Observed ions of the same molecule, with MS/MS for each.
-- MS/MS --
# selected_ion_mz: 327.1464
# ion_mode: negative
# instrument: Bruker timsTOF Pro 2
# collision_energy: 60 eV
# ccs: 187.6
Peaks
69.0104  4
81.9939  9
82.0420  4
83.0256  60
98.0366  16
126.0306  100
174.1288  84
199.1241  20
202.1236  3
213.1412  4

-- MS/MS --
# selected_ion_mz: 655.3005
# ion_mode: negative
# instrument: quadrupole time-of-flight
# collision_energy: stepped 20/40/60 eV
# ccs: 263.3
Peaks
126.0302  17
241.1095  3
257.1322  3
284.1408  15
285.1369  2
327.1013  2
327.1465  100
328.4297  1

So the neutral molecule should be 328.1537 from 327.1464 as [M-H]-; 328.1539 from 655.3005 as [2M-H]-.
- Suggest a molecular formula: C17H20N4O3
- Assign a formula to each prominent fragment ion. from the [M-H]- precursor, 174.1288 C12H16N-; 126.0306 C4H4N3O2-; 98.0366 C3H4N3O-; 83.0256 C3H3N2O-; 82.0420 C3H4N3-
- Annotated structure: c1(C2CCCCC2)cccc(NC(=O)c2[nH]c(=O)[nH]c(=O)c2N)c1
